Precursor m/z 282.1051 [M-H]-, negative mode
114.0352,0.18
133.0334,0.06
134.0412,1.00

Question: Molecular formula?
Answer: C16H14FN3O
Question: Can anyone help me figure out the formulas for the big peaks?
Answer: 134.0412 C8H5FN-, 133.0334 C8H4FN-, 114.0352 C8H4N-
Question: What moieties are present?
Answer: amide; benzene ring; pyridine; indole; aryl fluoride
Question: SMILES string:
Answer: CC(NC(=O)c1cc2c(F)cccc2[nH]1)c1ccccn1
Question: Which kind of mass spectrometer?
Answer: Bruker timsTOF Pro 2
Question: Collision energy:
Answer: 40 eV
Question: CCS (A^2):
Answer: 170.2
